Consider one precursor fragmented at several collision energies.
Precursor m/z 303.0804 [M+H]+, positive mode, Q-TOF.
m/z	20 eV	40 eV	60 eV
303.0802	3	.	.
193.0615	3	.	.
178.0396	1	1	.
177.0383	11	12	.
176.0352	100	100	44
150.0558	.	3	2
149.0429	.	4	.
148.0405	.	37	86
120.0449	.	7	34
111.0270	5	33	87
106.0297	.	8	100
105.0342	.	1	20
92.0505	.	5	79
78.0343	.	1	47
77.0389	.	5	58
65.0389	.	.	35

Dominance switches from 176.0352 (C9H6NO3+) to 106.0297 (C6H4NO+) across the collision energy range.
Question: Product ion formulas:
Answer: 176.0352 C9H6NO3+; 148.0405 C8H6NO2+; 120.0449 C7H6NO+; 111.0270 C6H7S+; 106.0297 C6H4NO+; 105.0342 C7H5O+; 92.0505 C6H6N+; 78.0343 C5H4N+
Question: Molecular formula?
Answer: C15H14N2O3S
Question: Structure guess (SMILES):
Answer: O=C1COc2cc(C(=O)NCCc3ccsc3)ccc2N1
